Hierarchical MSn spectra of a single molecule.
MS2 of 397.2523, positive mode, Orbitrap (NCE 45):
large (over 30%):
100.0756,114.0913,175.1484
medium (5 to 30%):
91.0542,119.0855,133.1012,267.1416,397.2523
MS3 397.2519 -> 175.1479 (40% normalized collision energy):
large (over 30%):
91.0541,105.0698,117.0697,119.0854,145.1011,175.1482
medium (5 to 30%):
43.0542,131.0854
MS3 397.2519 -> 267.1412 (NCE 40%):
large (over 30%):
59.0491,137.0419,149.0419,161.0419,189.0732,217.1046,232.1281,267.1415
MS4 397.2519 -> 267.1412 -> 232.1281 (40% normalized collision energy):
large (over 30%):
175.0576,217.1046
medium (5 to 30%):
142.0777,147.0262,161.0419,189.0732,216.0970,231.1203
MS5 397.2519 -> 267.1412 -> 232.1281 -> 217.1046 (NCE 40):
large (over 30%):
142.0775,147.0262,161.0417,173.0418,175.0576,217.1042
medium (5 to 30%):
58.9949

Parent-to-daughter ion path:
C21H37N2O3S+ -(C6H14N2O)-> C15H23O2S+ -(H3O2)-> C15H20S+ -(CH3)-> C14H17S+
1. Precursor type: [M+H]+
2. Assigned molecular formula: C21H36N2O3S
3. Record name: 2,4,6-triisopropyl-N-[2-(4-morpholinyl)ethyl]benzenesulfonamide
4. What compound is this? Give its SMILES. CC(C)c1cc(C(C)C)c(S(=O)(=O)NCCN2CCOCC2)c(C(C)C)c1
